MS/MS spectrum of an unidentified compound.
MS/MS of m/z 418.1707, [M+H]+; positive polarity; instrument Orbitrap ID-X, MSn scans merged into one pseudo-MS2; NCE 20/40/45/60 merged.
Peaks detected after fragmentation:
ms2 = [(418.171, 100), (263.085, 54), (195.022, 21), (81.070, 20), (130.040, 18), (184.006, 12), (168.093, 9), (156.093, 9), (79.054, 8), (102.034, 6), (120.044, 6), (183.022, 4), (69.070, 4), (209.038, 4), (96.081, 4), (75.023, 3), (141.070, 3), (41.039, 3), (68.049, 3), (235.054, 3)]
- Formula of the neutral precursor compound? C20H24FN5O2S
- Can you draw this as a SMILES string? CCc1ncnc(N(C)CC2CCN(C3=NS(=O)(=O)c4ccccc43)CC2)c1F
